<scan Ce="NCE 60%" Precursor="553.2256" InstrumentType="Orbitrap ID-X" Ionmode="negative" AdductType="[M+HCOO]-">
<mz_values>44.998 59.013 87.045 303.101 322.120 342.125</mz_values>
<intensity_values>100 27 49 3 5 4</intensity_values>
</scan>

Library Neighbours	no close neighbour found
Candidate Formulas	C27H34F2O7 (+0.3 ppm), C16H41N6O6PS2 (+1.4 ppm), C18H40Cl2FN6O3P (+2.6 ppm); 155 CHNOPSFCl formulas within 5 ppm
Formula	C27H34F2O7
Diagnostic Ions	59.013 = acetate or sugar cross-ring ion
Class	Steroids and steroid derivatives / Pregnane steroids
Smiles	CCCC(=O)OC1(C(=O)COC(C)=O)CCC2C3CC(F)C4=CC(=O)C=CC4(C)C3(F)C(O)CC21C
Name	difluprednate
